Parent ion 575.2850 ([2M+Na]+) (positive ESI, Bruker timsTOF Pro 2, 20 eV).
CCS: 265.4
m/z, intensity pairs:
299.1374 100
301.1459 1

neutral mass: 276.1474
formula: C15H20N2O3
precursor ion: C30H40N4NaO6+
fragments: 299.1374 C15H20N2NaO3+
